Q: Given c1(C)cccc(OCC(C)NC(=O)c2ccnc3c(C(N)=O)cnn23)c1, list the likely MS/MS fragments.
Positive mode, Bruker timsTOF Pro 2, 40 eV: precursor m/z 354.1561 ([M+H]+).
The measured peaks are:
strong (>30%): 146.0355
medium (5-30%): 118.0406 337.1309
weak (<5%): 159.0434 203.0697
Ion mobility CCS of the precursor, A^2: 184.8
